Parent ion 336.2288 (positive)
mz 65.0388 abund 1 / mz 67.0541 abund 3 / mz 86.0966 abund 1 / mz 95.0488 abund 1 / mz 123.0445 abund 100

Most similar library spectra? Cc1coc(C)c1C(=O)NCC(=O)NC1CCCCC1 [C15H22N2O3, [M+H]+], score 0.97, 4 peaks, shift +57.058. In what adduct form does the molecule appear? [M+H]+. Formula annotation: C18H29N3O3. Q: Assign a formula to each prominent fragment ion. 123.0445 C7H7O2+. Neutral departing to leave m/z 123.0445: C11H23N3O. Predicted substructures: amide; tertiary amine; piperazine; morpholine; furan. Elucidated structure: c1(C)occ(C)c1C(=O)N1CCN(CC2CN(CC)CCO2)CC1. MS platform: Bruker timsTOF Pro 2. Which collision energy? 60 eV. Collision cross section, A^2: 183.9.
